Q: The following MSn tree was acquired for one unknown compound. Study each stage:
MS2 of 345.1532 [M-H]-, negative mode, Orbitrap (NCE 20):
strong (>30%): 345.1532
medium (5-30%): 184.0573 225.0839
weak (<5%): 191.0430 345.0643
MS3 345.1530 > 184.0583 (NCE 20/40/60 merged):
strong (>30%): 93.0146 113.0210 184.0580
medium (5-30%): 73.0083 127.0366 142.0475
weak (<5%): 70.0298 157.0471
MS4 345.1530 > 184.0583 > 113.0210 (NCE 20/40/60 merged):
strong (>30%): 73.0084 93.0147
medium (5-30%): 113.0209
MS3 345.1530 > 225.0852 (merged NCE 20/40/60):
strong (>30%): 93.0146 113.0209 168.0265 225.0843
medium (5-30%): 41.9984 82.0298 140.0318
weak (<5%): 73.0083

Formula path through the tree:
C18H19F2N4O- -(C9H11N3)-> C9H8F2NO- -(C3H5NO)-> C6H3F2-
C18H19F2N4O- -(C7H8N2)-> C11H11F2N2O-
formula	C18H20F2N4O
smiles	Fc1cc(F)cc(CNC(=O)CN2CCn3nc(C4CC4)cc3C2)c1
